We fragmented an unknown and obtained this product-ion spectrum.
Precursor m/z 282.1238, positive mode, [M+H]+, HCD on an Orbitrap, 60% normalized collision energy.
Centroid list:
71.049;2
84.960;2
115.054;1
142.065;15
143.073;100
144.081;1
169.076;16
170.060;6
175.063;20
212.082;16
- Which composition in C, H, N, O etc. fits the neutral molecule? C16H15N3O2
- List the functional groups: benzene ring, pyridine
- Resolved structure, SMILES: Cc1ccnc2ccc(-c3nc(C4CCCO4)no3)cc12
- Compound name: 4-methyl-6-[3-(oxolan-2-yl)-1,2,4-oxadiazol-5-yl]quinoline
